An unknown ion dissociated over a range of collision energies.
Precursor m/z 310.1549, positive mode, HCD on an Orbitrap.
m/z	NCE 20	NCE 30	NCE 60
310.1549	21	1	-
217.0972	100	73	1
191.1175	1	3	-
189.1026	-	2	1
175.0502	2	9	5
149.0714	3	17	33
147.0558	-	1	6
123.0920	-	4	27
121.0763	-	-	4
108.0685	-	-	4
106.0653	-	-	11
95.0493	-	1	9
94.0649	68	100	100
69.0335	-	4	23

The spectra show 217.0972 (C12H13N2O2+) as the strongest signal at low energy, with 94.0649 (C6H8N+) taking its place at high energy.
Adduct: [M+H]+
Fragments: 217.0972 C12H13N2O2+; 149.0714 C8H9N2O+; 123.0920 C7H11N2+; 106.0653 C7H8N+; 94.0649 C6H8N+; 69.0335 C4H5O+
Formula: C18H19N3O2
Smiles: Cc1c(NC(=O)Nc2ccccc2)cccc1NC(=O)C1CC1
